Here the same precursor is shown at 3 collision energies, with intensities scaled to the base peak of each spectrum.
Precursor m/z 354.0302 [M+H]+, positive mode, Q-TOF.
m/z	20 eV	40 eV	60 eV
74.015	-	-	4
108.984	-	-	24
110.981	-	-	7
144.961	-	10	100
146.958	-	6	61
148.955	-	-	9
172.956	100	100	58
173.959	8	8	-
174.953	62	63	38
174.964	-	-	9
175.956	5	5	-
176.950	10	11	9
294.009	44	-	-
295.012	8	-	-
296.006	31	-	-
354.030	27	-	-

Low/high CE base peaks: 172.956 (C7H3Cl2O+) / 144.961 (C6H3Cl2+).
{"fragments": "294.009 C14H10Cl2NO2+, 172.956 C7H3Cl2O+, 144.961 C6H3Cl2+, 108.984 C6H2Cl+", "formula": "C16H13Cl2NO4", "smiles": "COC(=O)COc1cccc(NC(=O)c2cc(Cl)ccc2Cl)c1"}
